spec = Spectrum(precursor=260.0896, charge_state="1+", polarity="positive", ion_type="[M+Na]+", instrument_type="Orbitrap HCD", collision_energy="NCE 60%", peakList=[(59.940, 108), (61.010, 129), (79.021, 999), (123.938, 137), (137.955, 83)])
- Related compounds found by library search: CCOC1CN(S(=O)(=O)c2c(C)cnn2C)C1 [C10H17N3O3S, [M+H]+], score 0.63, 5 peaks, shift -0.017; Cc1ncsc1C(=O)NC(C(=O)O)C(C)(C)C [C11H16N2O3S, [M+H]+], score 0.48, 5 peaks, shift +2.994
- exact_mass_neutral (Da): 237.1001
- Formula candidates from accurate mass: C12H15NO4 (+1.1 ppm), C10H17F2NOS (+2.1 ppm), C9H16FNO5 (-3.7 ppm), C13H11N5 (-4.5 ppm); 5 CHNOPSFCl formulas within 5 ppm
- Formula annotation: C12H15NO4
